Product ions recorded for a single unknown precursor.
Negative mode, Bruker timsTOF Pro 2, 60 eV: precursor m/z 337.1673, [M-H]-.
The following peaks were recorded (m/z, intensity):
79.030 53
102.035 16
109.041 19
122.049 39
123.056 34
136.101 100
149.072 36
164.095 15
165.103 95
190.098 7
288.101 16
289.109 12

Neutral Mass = 338.1743
Precursor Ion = C19H21N4O2-
Fragments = 289.109 C17H13N4O-; 165.103 C9H13N2O-; 164.095 C9H12N2O-; 149.072 C8H9N2O-; 136.101 C8H12N2-; 109.041 C5H5N2O-; 102.035 C7H4N-; 79.030 C4H3N2-
Formula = C19H22N4O2
Rdbe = 11
Groups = amide, nitrile, benzene ring, pyrimidine
Smiles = Cc1nc(C(C)(C)C)[nH]c(=O)c1C(=O)NC(C)c1cccc(C#N)c1
